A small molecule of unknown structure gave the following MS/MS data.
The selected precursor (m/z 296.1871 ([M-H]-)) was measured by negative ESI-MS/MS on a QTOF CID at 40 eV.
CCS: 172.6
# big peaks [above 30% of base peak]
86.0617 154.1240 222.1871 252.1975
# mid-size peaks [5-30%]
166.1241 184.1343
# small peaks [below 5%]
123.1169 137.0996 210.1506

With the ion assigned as [M-H]-, the free molecule has mass 296.1871 + 1.0073 = 297.1944.
My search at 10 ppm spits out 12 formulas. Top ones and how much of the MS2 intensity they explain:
C9H27N7O2S -1.1 ppm, 83%
C16H27NO4 +1.2 ppm, 99%
C13H28FNO5 -2.6 ppm, 68%
C10H28N5O3P +4.7 ppm, 97%
Parsimony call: C16H27NO4 (+1.2 ppm, RDBE 4) beats C10H28N5O3P, which covers the fragments equally but needs more heteroatom kinds.
Given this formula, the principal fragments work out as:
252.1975 C15H26NO2-, loss of carbon dioxide (CO2)
222.1871 C14H24NO-, loss of C2H2O3
184.1343 C10H18NO2-, loss of C6H8O2
166.1241 C10H16NO-, loss of C6H10O3
154.1240 C9H16NO-, loss of C7H10O3
86.0617 C4H8NO-, loss of C12H18O3
The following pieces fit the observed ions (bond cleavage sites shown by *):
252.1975 *C1CCCN(C(=O)C(C)(C)CC2CCOCC2)C1
184.1343 *N(*)C(=O)C(C)(C)CC1CCOCC1
166.1241 *CC(C)(C)C(=O)N1CCCC(*)C1
154.1240 *C1CCCN(C(=O)C(*)(C)C)C1
All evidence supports C16H27NO4 with the connectivity CC(C)(CC1CCOCC1)C(=O)N1CCCC(C(=O)O)C1.
